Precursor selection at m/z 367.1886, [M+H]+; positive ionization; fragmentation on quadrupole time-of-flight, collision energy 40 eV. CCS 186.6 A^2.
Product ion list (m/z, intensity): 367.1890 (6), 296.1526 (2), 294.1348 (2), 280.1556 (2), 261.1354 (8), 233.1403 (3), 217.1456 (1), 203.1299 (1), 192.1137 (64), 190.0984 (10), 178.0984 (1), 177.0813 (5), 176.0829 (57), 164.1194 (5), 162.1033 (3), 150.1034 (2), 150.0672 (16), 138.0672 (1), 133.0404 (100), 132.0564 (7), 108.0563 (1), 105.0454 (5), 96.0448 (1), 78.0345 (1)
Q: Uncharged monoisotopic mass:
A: 366.1804
Q: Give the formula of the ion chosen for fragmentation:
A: C19H23N6O2+
Q: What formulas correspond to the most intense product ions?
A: 192.1137 C10H14N3O+; 190.0984 C10H12N3O+; 176.0829 C9H10N3O+; 150.0672 C7H8N3O+; 133.0404 C7H5N2O+
Q: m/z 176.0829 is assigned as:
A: C9H10N3O+
Q: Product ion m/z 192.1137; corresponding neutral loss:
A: C9H9N3O
Q: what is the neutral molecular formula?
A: C19H22N6O2
Q: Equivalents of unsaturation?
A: 12
Q: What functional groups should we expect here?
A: amide, aniline nitrogen, nitrile, morpholine, pyrrolidine, pyrimidine
Q: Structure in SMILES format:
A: Cn1cc(C#N)cc1C(=O)N1CCOC(c2ccnc(N3CCCC3)n2)C1
Q: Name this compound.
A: 1-methyl-5-{2-[2-(pyrrolidin-1-yl)pyrimidin-4-yl]morpholine-4-carbonyl}-1H-pyrrole-3-carbonitrile
